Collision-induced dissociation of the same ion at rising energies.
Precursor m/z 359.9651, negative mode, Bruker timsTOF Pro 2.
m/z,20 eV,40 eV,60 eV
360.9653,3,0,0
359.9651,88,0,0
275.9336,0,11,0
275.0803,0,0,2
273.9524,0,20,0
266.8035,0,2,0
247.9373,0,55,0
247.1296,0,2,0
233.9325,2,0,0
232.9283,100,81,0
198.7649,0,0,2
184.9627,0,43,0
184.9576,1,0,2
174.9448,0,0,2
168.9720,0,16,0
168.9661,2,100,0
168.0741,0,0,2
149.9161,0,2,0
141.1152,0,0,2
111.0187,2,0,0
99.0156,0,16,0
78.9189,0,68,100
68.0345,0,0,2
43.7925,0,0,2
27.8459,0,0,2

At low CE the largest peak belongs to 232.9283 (C7H6BrO2S-); by high CE, 78.9189 (Br-) is largest.
1. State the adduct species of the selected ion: [M-H]-
2. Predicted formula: C11H12BrN3O4S
3. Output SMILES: S(=O)(=O)(NCCc1nc(=O)o[nH]1)c1ccc(Br)c(C)c1
